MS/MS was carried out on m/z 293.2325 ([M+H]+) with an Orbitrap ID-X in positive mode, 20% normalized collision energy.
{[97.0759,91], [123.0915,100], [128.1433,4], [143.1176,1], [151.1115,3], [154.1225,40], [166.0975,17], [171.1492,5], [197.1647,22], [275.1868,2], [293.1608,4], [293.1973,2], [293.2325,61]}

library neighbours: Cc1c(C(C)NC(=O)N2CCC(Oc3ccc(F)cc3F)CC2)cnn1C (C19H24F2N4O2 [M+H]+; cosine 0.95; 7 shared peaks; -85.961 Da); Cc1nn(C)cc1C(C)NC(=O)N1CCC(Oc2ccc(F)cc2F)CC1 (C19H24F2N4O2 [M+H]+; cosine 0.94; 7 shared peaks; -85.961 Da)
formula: C16H28N4O
rdbe: 5
smiles: Cc1c(C(C)NC(=O)N(C)CC2CCCCC2)cnn1C
name: 1-(cyclohexylmethyl)-3-[1-(1,5-dimethyl-1H-pyrazol-4-yl)ethyl]-1-methylurea
